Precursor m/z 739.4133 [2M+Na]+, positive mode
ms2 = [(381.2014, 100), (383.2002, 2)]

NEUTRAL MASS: 358.2117
FORMULA: C18H26N6O2
PRECURSOR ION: C36H52N12NaO4+
INSTRUMENT: Bruker timsTOF Pro 2
COLLISION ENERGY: 20 eV
CCS: 270.3
